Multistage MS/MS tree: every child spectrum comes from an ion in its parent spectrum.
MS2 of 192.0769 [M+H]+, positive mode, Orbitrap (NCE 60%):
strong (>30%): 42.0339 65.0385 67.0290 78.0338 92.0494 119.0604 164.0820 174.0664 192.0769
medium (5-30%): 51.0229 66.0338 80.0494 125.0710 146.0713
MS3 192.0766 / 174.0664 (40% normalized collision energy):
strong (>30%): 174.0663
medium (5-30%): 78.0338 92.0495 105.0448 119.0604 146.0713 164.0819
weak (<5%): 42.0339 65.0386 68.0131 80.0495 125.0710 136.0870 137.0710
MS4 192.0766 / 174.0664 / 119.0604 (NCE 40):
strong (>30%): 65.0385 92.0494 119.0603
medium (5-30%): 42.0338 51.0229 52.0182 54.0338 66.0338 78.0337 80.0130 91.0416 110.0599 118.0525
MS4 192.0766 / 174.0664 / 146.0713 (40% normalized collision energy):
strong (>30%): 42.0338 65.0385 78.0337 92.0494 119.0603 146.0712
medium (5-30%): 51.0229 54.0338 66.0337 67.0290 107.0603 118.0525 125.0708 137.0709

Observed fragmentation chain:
C9H10N3O2+, minus H2O gives C9H8N3O+, minus C2HNO gives C7H7N2+
C9H10N3O2+, minus H2O gives C9H8N3O+, minus CO gives C8H8N3+
FORMULA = C9H9N3O2
SMILES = Cc1cc(C)n2ncc(C(=O)O)c2n1
